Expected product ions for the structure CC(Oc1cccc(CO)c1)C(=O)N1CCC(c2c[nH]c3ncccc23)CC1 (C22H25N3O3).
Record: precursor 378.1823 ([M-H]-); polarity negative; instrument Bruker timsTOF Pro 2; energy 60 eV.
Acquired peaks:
- >30%: 143.0614 [C9H7N2-]
- 5-30%: 164.1196, 198.1038 [C12H12N3-]
- <5%: 200.1195 [C12H14N3-], 123.0449 [C7H7O2-], 157.0777 [C10H9N2-], 254.1305 [C15H16N3O-]
Collision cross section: 201.6
